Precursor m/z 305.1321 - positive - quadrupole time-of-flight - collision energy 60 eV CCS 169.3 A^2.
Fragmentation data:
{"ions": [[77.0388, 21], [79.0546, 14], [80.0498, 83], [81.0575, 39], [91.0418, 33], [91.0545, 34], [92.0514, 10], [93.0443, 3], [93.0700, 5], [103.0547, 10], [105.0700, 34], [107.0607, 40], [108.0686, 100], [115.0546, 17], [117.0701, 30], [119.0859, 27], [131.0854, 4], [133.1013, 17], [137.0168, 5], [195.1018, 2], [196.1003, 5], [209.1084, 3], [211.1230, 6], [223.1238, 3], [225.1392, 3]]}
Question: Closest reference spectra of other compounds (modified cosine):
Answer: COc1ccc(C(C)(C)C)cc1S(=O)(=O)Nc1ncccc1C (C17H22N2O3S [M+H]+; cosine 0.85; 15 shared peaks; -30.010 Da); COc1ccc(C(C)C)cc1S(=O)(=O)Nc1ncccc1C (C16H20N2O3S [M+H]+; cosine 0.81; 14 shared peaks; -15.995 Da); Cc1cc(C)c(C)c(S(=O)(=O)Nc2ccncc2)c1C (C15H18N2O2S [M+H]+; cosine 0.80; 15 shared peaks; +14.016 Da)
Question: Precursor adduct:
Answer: [M+H]+
Question: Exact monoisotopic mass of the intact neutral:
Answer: 304.1245
Question: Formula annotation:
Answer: C16H20N2O2S
Question: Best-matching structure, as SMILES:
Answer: Cc1cccnc1NS(=O)(=O)c1c(C)c(C)cc(C)c1C
